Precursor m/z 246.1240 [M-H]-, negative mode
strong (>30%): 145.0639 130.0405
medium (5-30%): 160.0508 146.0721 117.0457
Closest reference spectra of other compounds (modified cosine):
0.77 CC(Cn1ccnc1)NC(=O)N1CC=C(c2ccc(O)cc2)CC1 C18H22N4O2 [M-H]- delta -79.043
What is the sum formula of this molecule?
C13H17N3O2
Index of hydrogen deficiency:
7
Molecular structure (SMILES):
Cc1cc(C(=O)O)c2c(C)nn(C(C)(C)C)c2n1
Which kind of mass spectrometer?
Orbitrap ID-X
CE:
NCE 60%
